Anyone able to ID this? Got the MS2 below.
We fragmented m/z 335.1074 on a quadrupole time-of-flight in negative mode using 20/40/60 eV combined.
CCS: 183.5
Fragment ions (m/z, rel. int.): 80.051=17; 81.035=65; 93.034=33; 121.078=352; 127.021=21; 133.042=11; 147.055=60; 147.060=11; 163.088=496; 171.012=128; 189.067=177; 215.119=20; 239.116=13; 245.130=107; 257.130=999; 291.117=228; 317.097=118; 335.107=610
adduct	[M-H]-
formula	C16H20N2O4S
smiles	CC(=O)Nc1cc(NC(=O)CC2(C(=O)O)CCSC2)ccc1C
